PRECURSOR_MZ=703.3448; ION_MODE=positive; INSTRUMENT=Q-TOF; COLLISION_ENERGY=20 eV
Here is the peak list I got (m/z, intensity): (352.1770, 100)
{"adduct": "[2M+H]+", "neutral_mass": "351.1695", "formula": "C19H21N5O2", "fragments": "352.1770 C19H22N5O2+"}
